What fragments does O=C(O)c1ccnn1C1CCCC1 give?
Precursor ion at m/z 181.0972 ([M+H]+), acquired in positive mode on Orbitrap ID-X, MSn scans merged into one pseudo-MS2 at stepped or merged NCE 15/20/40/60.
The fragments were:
above 30% of base peak: [95.0238 [C4H3N2O+], 113.0343 [C4H5N2O2+]]
5-30%: [40.0182, 69.0695 [C5H9+]]
below 5%: [41.0384 [C3H5+], 67.0177, 181.0971 [C9H13N2O2+]]
